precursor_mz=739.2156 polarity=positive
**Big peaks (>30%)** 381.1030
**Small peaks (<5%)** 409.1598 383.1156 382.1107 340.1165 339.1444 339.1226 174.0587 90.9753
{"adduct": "[2M+Na]+", "formula": "C16H17F3N2O4", "groups": "benzene ring; trifluoromethyl", "smiles": "CCOC1(c2nnc(COc3ccccc3C(F)(F)F)o2)CCOC1", "name": "2-(3-ethoxyoxolan-3-yl)-5-{[2-(trifluoromethyl)phenoxy]methyl}-1,3,4-oxadiazole", "instrument": "Bruker timsTOF Pro 2", "collision_energy": "stepped 20/40/60 eV", "ccs": "253.8"}
